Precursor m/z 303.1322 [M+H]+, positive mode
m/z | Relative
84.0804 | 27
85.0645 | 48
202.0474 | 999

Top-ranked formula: C14H17F3N2O2. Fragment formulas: 202.0474 C9H7F3NO+; 85.0645 C5H9O+. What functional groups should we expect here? amide, aniline nitrogen, benzene ring, trifluoromethyl. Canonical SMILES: CNc1ccc(C(F)(F)F)cc1C(=O)NC1(C)CCOC1. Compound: 2-(methylamino)-N-(3-methyloxolan-3-yl)-5-(trifluoromethyl)benzamide. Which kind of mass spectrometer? Orbitrap ID-X. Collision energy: NCE 30.
